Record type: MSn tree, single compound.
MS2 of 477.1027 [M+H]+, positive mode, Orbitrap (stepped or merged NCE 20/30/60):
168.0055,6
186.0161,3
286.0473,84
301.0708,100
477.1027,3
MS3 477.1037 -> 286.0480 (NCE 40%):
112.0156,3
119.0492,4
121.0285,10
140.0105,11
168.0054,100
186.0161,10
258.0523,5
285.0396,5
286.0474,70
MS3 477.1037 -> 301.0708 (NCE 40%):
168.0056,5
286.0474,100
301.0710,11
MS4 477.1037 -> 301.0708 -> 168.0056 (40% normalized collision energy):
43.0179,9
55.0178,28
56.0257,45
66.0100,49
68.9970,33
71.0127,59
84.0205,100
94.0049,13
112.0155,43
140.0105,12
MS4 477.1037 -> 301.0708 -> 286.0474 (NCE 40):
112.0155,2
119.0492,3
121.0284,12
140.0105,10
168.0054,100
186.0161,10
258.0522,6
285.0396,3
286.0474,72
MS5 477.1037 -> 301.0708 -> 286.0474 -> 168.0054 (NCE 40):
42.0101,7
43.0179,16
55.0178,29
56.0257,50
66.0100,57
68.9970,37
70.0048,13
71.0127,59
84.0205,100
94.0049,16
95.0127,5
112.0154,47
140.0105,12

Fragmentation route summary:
C22H21O12+ -(C7H11O6)-> C15H10O6+
C22H21O12+ -(C6H8O6)-> C16H13O6+ -(CH3)-> C15H10O6+
Q: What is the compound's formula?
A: C22H20O12
Q: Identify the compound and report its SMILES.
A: COc1c(OC2OC(C(=O)O)C(O)C(O)C2O)cc2oc(-c3ccc(O)cc3)cc(=O)c2c1O
Q: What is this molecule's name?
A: 6-O-Methylscutellarin
